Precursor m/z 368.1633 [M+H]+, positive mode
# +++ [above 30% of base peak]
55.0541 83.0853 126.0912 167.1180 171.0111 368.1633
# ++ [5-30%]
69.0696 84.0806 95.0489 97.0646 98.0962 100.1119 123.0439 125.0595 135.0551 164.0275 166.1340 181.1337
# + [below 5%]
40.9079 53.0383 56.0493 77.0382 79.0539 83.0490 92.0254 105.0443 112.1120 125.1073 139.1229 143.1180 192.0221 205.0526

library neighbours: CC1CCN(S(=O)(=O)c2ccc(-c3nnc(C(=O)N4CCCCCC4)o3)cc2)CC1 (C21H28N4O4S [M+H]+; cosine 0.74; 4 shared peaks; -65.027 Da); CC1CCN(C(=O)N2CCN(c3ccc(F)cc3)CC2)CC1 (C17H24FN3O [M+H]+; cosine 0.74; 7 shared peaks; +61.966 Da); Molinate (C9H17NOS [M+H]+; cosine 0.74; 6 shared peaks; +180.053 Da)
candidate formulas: C17H25N3O4S (-1.5 ppm), C16H23FN5O2P (-3.6 ppm), C9H24ClF2N7O4 (+3.8 ppm); 36 CHNOPSFCl formulas within 5 ppm
formula: C17H25N3O4S
fragments: 171.0111 C7H7O3S+; 126.0912 C7H12NO+; 55.0541 C4H7+
smiles: COc1ccc(S(=O)(=O)N2CC(NC(=O)N3CCC(C)CC3)C2)cc1
instrument: Orbitrap ID-X
collision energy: merged NCE 20/45/60
